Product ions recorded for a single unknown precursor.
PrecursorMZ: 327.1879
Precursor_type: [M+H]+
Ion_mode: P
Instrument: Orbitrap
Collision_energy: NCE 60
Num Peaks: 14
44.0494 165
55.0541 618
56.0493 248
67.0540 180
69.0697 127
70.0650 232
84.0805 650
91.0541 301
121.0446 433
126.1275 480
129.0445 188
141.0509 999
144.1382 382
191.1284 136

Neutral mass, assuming [M+H]+: 327.1879 - 1.0073 = 326.1806 Da.
Within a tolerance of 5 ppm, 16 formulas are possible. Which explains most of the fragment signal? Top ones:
C17H24F2N2O2 +0.1 ppm, 94%
C12H30N4O2S2 -1.2 ppm, 76%
C11H26N4O7 +1.5 ppm, 76%
C20H23FN2O +3.6 ppm, 78%
m/z 141.0509 -> C8H7F2+ (from C17H24F2N2O2); no match within C20H23FN2O.
C17H24F2N2O2 explains the most fragment signal, so it is taken as the formula (+0.1 ppm, 6 rings plus double bonds).
Main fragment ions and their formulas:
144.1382 C8H18NO+, loss of C9H7F2NO
141.0509 C8H7F2+, loss of C9H18N2O2
126.1275 C8H16N+, loss of C9H9F2NO2
121.0446 C8H6F+, loss of C9H19FN2O2
91.0541 C7H7+, loss of C10H18F2N2O2; benzyl/tropylium
84.0805 C5H10N+, loss of C12H15F2NO2; tetrahydropyridinium (piperidine type)
55.0541 C4H7+, loss of C13H18F2N2O2
Candidate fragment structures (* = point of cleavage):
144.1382 *N1CCC(CC)(CO)CC1
141.0509 *C(C)c1ccc(F)cc1F
126.1275 *CC1(CC)CCN(*)CC1
We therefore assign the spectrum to CCC1(CO)CCN(C(=O)NC(C)c2ccc(F)cc2F)CC1, a compound of formula C17H24F2N2O2.
